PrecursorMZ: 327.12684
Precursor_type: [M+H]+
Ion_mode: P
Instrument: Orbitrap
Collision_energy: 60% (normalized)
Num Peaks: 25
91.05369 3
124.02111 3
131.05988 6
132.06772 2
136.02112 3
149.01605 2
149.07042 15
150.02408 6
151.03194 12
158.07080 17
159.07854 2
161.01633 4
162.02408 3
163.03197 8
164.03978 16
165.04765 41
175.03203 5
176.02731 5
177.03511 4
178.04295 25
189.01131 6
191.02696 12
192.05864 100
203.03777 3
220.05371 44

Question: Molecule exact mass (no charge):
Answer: 326.1201
Question: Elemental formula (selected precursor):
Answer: C17H19N4OS+
Question: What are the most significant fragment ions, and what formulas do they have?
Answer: 220.05371 C10H10N3OS+, 192.05864 C9H10N3S+, 191.02696 C9H7N2OS+, 178.04295 C8H8N3S+, 151.03194 C7H7N2S+
Question: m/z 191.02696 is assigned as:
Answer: C9H7N2OS+
Question: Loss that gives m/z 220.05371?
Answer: C7H9N
Question: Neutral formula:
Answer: C17H18N4OS
Question: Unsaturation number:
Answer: 11
Question: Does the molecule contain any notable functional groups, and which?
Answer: amide, aniline nitrogen, benzene ring, pyridine, thiophene
Question: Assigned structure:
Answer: CN(C)c1ccnc2sc(C(=O)NCc3ccccc3)c(N)c12
